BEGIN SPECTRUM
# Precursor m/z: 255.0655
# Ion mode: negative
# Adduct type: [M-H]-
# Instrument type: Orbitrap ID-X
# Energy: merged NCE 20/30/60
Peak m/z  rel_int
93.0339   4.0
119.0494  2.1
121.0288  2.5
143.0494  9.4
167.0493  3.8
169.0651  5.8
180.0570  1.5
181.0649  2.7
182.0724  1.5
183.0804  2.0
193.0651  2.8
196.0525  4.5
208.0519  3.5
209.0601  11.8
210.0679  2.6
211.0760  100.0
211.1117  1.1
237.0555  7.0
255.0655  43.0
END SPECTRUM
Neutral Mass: 256.0736
Precursor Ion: C15H11O4-
Neutral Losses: H2O (water) to 237.0555; CO2 (carbon dioxide) to 211.0760; CH2O2 (formic acid (or H2O + CO)) to 209.0601
Formula: C15H12O4
Class: Organoheterocyclic compounds > Benzopyrans > 2-benzopyrans
Groups: lactone; phenol; benzene ring
Smiles: O=C1OC(c2ccc(O)cc2)Cc2cccc(O)c21
Name: Hydrangenol
Main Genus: Hydrangea
